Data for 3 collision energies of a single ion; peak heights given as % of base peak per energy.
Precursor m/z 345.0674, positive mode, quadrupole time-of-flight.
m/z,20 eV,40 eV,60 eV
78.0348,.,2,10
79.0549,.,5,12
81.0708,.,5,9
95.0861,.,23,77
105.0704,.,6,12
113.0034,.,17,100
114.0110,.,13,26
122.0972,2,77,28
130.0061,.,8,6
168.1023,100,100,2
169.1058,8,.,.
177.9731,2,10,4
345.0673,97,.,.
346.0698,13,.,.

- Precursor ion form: [M+H]+
- What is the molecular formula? C14H17ClN2O4S
- Putative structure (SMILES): O=C(O)C1CC2CCCCC2N1S(=O)(=O)c1cncc(Cl)c1
